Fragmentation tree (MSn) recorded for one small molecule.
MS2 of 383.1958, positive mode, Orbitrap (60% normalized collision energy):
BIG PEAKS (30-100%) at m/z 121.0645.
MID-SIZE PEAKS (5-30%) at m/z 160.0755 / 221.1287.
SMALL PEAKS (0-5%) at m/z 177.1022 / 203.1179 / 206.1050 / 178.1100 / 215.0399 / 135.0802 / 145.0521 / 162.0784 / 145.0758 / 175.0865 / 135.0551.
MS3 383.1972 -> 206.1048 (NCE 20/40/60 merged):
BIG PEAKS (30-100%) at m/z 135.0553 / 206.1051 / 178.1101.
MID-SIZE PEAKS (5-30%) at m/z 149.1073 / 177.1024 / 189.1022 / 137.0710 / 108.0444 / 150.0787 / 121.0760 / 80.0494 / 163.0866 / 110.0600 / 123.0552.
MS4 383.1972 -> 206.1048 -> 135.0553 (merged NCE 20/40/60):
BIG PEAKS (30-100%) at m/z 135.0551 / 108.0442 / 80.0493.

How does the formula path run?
C22H27N2O4+ -(C11H13O2)-> C11H14N2O2+ -(C4H7O)-> C7H7N2O+
{"adduct": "[M+H]+", "formula": "C22H26N2O4", "smiles": "COc1ccc(CCC(=O)Nc2ccc(OC)c(N3CCCCC3=O)c2)cc1"}
